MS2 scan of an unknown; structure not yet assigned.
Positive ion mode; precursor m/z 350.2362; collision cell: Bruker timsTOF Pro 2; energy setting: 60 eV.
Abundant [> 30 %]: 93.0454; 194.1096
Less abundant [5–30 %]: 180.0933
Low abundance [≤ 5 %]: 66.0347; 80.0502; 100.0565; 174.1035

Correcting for [M+H]+, the parent compound comes out at 350.2362 - 1.0073 = 349.2289 Da.
formula_candidates=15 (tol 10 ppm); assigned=C18H28FN5O; error=+3.2 ppm; rdbe=7
Subformula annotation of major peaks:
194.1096 C10H13FN3+, loss of C8H16N2O
180.0933 C9H11FN3+, loss of C9H18N2O
Annotation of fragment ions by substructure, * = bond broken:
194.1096 *CC1CC(F)CN1Cc1cncnc1
180.0933 *C1CC(F)CN1Cc1cncnc1
Verdict: C(C1CC(F)CN1Cc1cncnc1)N(C)CC(=O)N1CCCCC1 (formula C18H28FN5O).
Remember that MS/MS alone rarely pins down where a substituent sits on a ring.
